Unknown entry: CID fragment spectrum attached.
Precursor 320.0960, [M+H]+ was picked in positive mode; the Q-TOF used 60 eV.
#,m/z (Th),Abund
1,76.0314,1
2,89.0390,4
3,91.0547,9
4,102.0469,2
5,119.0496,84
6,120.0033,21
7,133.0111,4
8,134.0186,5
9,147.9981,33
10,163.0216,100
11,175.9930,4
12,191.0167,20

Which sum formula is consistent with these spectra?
C16H17NO4S
Which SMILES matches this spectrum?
COC(=O)CC1(NC(=O)c2cc3ccc(OC)cc3s2)CC1
